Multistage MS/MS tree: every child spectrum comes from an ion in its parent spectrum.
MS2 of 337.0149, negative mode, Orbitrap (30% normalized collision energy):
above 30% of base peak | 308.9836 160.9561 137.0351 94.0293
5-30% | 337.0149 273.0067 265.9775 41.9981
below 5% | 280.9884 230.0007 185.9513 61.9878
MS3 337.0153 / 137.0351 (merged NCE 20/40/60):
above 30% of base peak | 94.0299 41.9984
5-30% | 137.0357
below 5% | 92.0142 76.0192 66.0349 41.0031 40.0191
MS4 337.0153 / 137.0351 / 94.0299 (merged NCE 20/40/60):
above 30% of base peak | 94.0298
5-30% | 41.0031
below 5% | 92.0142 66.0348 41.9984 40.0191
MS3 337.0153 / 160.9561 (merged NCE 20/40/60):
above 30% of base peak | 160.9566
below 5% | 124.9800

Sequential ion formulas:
C15H11Cl2N2O3-, minus C9H6Cl2O gives C6H5N2O2-, minus CHNO gives C5H4NO-
C15H11Cl2N2O3-, minus C9H8N2O2 gives C6H3Cl2O-
Q: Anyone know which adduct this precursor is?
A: [M-H]-
Q: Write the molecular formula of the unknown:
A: C15H12Cl2N2O3
Q: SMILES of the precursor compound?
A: O=C(NC1CCOc2c1ccc(Cl)c2Cl)c1cccc(=O)[nH]1
